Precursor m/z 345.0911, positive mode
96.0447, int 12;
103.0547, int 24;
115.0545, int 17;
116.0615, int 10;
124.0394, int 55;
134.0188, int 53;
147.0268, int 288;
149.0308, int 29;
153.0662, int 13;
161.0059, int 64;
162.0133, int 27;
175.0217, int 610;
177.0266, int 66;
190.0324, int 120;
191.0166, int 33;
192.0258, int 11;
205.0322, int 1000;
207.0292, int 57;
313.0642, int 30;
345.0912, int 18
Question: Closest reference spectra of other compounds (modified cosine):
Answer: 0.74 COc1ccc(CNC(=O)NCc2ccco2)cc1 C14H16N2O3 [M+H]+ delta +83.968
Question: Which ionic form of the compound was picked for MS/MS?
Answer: [M+H]+
Question: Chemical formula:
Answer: C17H16N2O4S
Question: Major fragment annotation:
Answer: 205.0322 C11H9O2S+, 190.0324 C10H8NOS+, 175.0217 C10H7OS+, 161.0059 C9H5OS+, 147.0268 C9H7S+
Question: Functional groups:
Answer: ester, amide, methoxy, benzene ring, thiophene
Question: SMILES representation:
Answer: COC(=O)c1sc2ccccc2c1CNC(=O)Cc1cc(C)on1
Question: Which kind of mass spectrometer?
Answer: Bruker timsTOF Pro 2
Question: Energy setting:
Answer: 20/40/60 eV combined
Question: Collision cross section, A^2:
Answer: 176.6
